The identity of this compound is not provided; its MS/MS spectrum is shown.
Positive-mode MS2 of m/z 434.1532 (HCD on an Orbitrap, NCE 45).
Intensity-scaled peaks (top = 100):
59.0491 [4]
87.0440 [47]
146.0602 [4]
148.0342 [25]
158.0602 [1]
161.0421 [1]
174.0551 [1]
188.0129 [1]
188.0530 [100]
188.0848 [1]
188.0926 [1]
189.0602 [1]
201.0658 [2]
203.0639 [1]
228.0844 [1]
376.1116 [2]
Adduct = [M+H]+
Neutral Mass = 433.1460
Formula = C24H23N3O3S
Rdbe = 15
Smiles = Cc1ccc(-c2csc(Cn3nc(CC4OCCCO4)c4ccccc4c3=O)n2)cc1
Name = PHT-7.3
